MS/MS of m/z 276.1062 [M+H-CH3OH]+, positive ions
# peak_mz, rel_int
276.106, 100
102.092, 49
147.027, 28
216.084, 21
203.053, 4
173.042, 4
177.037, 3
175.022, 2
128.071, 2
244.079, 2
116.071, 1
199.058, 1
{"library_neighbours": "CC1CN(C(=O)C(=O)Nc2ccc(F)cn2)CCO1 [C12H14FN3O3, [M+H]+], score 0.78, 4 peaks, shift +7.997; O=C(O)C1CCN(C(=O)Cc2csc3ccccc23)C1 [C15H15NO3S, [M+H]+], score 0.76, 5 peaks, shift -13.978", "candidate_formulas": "C11H16F3N5O2 (-1.5 ppm), C16H21NO3S (+3.0 ppm), C13H19F2NO5 (+6.5 ppm), C11H19F2N5OS (-8.8 ppm); 30 CHNOPSFCl formulas within 10 ppm", "formula": "C16H21NO3S", "fragments": "216.084 C13H14NS+; 203.053 C12H11OS+; 177.037 C10H9OS+; 147.027 C9H7S+; 102.092 C5H12NO+", "smiles": "CCN(CC(OC)OC)C(=O)Cc1csc2ccccc12", "instrument": "Bruker timsTOF Pro 2", "collision_energy": "20 eV"}
